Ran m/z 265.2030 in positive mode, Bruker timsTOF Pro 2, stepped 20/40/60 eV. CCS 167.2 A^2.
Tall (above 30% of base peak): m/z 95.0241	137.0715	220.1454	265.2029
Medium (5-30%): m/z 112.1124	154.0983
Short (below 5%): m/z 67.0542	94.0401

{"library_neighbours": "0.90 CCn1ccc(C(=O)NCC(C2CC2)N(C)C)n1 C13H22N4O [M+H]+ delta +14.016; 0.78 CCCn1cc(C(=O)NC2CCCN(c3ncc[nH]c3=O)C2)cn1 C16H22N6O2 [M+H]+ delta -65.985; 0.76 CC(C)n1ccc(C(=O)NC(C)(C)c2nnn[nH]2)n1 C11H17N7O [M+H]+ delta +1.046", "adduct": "[M+H]+", "candidate_formulas": "C14H24N4O (+2.7 ppm), C12H29N2O2P (-3.6 ppm), C13H29ClN2O (-4.2 ppm), C13H28O5 (+7.8 ppm), C7H21FN10 (+8.5 ppm); 6 CHNOPSFCl formulas within 10 ppm", "formula": "C14H24N4O", "neutral_losses": "C2H7N (dimethylamine or ethylamine) to 220.1454", "smiles": "CC(C)n1ccc(C(=O)NC2CCCC2N(C)C)n1"}
